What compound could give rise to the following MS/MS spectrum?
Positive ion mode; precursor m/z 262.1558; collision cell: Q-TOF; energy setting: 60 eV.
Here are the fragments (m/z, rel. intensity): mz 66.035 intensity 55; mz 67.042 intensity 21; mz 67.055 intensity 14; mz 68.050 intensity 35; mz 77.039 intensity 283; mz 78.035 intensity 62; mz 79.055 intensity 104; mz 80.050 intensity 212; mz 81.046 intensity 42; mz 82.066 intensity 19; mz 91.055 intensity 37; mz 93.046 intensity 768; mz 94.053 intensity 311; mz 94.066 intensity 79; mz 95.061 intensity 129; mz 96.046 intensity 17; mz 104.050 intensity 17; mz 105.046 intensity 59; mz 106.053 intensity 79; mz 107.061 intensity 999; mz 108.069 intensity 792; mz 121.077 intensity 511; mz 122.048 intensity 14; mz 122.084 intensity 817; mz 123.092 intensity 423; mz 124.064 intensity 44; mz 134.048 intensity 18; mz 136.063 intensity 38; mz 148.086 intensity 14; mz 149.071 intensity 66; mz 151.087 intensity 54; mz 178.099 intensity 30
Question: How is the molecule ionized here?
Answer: [M+H]+
Question: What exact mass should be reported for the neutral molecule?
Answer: 261.1477
Question: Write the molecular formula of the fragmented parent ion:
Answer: C14H20N3O2+
Question: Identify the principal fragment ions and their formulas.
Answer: 122.084 C7H10N2+; 121.077 C7H9N2+; 108.069 C6H8N2+; 107.061 C6H7N2+; 93.046 C5H5N2+
Question: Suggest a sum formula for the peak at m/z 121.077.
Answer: C7H9N2+
Question: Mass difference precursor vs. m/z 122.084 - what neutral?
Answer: C7H10NO2
Question: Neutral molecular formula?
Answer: C14H19N3O2
Question: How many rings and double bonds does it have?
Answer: 7
Question: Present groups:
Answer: amide, alcohol, pyrrolidine
Question: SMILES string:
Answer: CCc1cc(C(=O)N2CC(O)C3(CC3)C2)c(C)nn1
